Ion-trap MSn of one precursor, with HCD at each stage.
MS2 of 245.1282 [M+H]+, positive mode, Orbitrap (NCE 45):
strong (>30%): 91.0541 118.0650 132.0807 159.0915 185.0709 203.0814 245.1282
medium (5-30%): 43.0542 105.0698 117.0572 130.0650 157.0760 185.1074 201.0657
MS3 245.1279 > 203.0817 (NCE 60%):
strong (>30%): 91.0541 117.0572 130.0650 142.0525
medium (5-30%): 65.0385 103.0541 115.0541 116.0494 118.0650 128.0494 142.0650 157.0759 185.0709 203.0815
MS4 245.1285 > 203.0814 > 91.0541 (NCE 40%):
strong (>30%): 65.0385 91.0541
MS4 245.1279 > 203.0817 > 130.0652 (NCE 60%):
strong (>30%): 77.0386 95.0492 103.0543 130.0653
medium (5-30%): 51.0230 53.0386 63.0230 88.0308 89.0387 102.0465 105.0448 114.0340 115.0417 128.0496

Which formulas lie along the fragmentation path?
C14H17N2O2+ -(C3H6)-> C11H11N2O2+ -(C4H4N2O2)-> C7H7+
Formula: C14H16N2O2
Smiles: CC(C)c1c(C(=O)O)cnn1-c1ccccc1C
